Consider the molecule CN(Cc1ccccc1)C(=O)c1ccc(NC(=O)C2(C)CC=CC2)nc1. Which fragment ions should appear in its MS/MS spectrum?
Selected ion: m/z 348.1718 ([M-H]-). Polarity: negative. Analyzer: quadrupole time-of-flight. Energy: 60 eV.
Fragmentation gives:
92.037;100 [C5H4N2-] 120.033;43 [C6H4N2O-] 240.113;36 [C14H14N3O-] 200.096;29 [C12H12N2O-] 119.025;17 [C6H3N2O-] 91.029;13 [C5H3N2-] 134.048;11 [C7H6N2O-] 93.046;11 [C5H5N2-]
